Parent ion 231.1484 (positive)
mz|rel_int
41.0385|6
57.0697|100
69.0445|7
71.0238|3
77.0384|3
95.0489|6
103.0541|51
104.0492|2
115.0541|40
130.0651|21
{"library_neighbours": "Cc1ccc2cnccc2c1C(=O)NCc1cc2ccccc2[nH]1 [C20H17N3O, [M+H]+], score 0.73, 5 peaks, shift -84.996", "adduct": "[M+H]+", "formula": "C14H18N2O", "fragments": "115.0541 C9H7+, 103.0541 C8H7+, 57.0697 C4H9+", "diagnostic_ions": "77.0384 = phenyl, 57.0697 = butyl cation", "rdbe": "7", "smiles": "CC(C)(C)C(=O)N1N=CCC1c1ccccc1", "instrument": "Orbitrap ID-X", "collision_energy": "NCE 60"}
